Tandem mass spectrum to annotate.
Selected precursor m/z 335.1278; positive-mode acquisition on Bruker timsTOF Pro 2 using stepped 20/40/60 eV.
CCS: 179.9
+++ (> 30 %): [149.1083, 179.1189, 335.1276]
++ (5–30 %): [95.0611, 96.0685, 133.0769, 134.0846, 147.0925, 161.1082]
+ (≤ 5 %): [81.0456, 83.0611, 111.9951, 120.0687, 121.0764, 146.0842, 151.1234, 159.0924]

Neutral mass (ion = [M+H]+): 335.1278 - 1.0073 = 334.1205 Da.
Accurate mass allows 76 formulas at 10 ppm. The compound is C16H19ClN4O2 (+2.6 ppm, 9 rings plus double bonds).
Main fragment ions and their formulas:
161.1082 C10H13N2+, loss of C6H7ClN2O2
147.0925 C9H11N2+, loss of C7H9ClN2O2
133.0769 C8H9N2+, loss of C8H11ClN2O2
96.0685 C5H8N2+, loss of C11H12ClN2O2
95.0611 C5H7N2+, loss of C11H13ClN2O2
Fragment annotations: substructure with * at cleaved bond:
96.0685 *C(*)c1nccn1C
95.0611 *C(*)c1nccn1C
Structure: Cn1ccnc1C(NC(=O)c1ccc(Cl)cn1)C1CCOCC1 (C16H19ClN4O2).
